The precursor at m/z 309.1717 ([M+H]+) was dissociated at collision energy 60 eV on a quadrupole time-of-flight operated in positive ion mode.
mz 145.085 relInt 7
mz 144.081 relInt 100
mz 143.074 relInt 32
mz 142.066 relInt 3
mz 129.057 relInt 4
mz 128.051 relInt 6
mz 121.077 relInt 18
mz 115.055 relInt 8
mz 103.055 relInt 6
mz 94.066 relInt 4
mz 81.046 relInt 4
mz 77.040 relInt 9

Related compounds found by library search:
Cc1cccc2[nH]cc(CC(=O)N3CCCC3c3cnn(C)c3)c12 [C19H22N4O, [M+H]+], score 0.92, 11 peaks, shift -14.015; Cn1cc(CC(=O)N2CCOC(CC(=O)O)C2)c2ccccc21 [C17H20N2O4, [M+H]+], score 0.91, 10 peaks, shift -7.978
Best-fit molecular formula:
C18H20N4O
Structure, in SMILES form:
Cc1cc2cc(CNC(=O)C3CCn4cncc4C3)ccc2[nH]1
What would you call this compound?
N-[(2-methyl-1H-indol-5-yl)methyl]-5H,6H,7H,8H-imidazo[1,5-a]pyridine-7-carboxamide
